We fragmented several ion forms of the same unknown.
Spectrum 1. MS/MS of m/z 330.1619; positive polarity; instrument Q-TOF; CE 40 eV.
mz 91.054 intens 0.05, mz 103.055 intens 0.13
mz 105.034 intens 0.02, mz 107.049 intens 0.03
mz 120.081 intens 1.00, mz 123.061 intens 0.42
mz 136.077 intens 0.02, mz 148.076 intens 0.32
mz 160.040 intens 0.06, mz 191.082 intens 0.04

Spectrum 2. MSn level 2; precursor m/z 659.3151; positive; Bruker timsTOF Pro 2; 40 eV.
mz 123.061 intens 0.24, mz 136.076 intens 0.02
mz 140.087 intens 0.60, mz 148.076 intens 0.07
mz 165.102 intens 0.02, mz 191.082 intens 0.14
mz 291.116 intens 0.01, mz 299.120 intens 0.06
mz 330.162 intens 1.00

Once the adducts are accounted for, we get 329.1546 from 330.1619 as [M+H]+, 329.1539 from 659.3151 as [2M+H]+.
formula: C18H20FN3O2
fragments: from the [M+H]+ precursor, 160.040 C9H6NO2+, 148.076 C9H10NO+, 123.061 C8H8F+, 120.081 C8H10N+, 103.055 C8H7+
smiles: CNC(=O)c1ccc(CNC(=O)NCCc2ccc(F)cc2)cc1
